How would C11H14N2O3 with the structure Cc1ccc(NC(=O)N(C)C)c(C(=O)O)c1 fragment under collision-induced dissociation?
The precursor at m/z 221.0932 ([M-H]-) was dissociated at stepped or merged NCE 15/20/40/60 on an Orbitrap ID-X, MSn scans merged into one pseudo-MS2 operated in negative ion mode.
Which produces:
strong (>30%): 176.0349 132.0452 41.9983
medium (5-30%): 221.0929
